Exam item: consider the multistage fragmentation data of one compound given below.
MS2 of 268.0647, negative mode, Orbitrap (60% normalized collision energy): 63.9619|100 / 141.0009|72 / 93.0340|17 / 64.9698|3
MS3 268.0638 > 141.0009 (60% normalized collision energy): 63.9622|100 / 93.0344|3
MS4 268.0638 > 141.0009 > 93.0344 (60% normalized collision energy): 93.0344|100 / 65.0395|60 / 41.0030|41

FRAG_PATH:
C12H14NO4S- -(C6H9NO2)-> C6H5O2S- -(OS)-> C6H5O-
ADDUCT	[M-H]-
FORMULA	C12H15NO4S
SMILES	C1CCCC(C(=O)O)N1S(=O)(=O)c1ccccc1
